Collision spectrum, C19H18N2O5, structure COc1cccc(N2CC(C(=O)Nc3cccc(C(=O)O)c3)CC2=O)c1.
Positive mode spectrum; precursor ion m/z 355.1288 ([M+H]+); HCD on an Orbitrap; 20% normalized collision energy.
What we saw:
| m/z | Abundance |
| :--- | :--- |
| 120.044 | 10 |
| 136.076 | 100 |
| 220.060 | 5 |
| 337.118 | 6 |
| 355.128 | 16 |
